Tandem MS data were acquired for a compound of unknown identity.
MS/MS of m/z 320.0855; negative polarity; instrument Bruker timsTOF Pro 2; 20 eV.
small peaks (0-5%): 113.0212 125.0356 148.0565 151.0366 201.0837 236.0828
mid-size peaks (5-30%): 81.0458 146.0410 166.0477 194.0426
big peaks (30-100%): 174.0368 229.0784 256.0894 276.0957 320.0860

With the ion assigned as [M-H]-, the free molecule has mass 320.0855 + 1.0073 = 321.0928.
A 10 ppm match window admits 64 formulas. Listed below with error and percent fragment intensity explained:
C10H19N5O3S2 -0.5 ppm, 100%
C15H13F2N3O3 +0.9 ppm, 100%
C9H14F2N7O2P +4.1 ppm, 100%
C8H10F3N9O2 +5.7 ppm, 100%
C15H13F2N3O3 and C10H19N5O3S2 tie on the fragments. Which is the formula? C15H13F2N3O3 (+0.9 ppm, RDBE 10).
Sub-formulas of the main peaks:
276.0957 C14H12F2N3O-, loss of carbon dioxide (CO2)
256.0894 C14H11FN3O-, loss of CHFO2
194.0426 C10H6F2NO-, loss of C5H6N2O2
166.0477 C9H6F2N-, loss of C6H6N2O3
151.0366 C9H5F2-, loss of C6H7N3O3
146.0410 C9H5FN-, loss of C6H7FN2O3
81.0458 C4H5N2-, loss of C11H7F2NO3
Assign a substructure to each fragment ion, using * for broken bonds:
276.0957 *c1cnn(C)c1C(=O)NC1CC1c1cccc(F)c1F
194.0426 *C(=O)NC1CC1c1cccc(F)c1F
166.0477 *NC1CC1c1cccc(F)c1F
151.0366 *C1CC1c1cccc(F)c1F
The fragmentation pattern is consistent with Cn1ncc(C(=O)O)c1C(=O)NC1CC1c1cccc(F)c1F, formula C15H13F2N3O3.
